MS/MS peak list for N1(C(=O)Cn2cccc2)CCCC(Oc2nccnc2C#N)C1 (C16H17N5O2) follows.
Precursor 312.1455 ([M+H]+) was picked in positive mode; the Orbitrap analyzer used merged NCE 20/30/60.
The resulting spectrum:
mass,I [%]
312.1454,22.6
191.1178,72.9
163.1229,44.4
137.0708,5.0
120.0804,3.3
96.0805,2.7
94.0648,3.4
84.0805,4.1
80.0492,100.0
70.0648,4.5
53.0383,2.5
